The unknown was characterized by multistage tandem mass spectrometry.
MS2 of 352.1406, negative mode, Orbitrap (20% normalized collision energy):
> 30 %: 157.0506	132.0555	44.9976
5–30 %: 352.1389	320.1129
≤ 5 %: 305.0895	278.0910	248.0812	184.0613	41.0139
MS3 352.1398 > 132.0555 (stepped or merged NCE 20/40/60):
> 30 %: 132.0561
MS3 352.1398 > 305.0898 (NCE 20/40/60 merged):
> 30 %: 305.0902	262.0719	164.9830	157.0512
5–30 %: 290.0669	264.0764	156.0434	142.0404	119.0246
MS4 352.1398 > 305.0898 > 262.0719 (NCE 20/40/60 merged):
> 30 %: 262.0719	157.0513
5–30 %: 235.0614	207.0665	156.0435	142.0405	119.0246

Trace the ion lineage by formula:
C18H18N5O3- -(C2H7O)-> C16H11N5O2- -(C2H3O)-> C14H8N5O-
{"adduct": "[M-H]-", "formula": "C18H19N5O3", "smiles": "COc1cc(OC)c(C2N=C(N)Nc3nc4ccccc4n32)cc1OC"}
